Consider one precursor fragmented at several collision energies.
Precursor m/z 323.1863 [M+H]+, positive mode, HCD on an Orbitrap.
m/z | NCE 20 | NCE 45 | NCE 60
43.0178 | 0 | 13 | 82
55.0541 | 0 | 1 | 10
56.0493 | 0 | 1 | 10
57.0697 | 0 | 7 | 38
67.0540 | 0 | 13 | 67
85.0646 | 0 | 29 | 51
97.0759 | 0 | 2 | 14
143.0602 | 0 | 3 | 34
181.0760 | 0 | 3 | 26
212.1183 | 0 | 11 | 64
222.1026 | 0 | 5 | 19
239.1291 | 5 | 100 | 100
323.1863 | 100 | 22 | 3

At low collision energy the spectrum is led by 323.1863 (C19H23N4O+); at high energy, 239.1291 (C14H15N4+) takes over.
Formula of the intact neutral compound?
C19H22N4O
Compound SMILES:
n1c(C)c(C)c(NCC2CCCO2)n2ncc(-c3ccccc3)c12
